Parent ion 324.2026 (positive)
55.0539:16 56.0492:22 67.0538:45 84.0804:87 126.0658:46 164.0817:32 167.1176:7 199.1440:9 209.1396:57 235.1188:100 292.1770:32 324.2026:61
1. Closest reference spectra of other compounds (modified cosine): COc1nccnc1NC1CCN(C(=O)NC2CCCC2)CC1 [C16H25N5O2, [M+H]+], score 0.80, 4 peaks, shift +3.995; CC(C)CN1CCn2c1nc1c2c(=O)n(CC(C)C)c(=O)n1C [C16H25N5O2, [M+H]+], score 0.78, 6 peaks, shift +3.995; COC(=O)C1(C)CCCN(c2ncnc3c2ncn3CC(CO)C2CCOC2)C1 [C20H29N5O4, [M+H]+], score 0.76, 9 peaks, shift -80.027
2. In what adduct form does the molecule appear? [M+H]+
3. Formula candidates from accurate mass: C15H25N5O3 (-1.3 ppm), C14H29NO7 (+2.9 ppm), C15H28ClF2N3 (+4.2 ppm); 8 CHNOPSFCl formulas within 5 ppm
4. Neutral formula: C15H25N5O3
5. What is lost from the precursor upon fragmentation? CH4O (methanol) to 292.1770
6. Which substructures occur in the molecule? methoxy; urea; piperidine
7. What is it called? N-(3-METHOXYPROPYL)-4-[(3-METHOXYPYRAZIN-2-YL)AMINO]PIPERIDINE-1-CARBOXAMIDE
8. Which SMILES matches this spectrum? COCCCNC(=O)N1CCC(Nc2nccnc2OC)CC1
9. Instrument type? Orbitrap ID-X
10. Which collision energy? merged NCE 20/30/60
